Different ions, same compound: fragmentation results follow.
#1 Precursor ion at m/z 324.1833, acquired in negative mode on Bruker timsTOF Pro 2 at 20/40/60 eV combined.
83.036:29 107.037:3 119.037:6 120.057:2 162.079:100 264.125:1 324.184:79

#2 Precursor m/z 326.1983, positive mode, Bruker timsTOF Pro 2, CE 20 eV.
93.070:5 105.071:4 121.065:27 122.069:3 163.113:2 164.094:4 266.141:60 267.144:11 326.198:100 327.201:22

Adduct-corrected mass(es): 325.1906 from 324.1833 as [M-H]-; 325.1910 from 326.1983 as [M+H]+.
Formula	C18H23N5O
Fragments	from the [M-H]- precursor, 162.079 C7H8N5-
Smiles	Cc1nc2ncnn2c(NCc2ccccc2COC(C)C)c1C
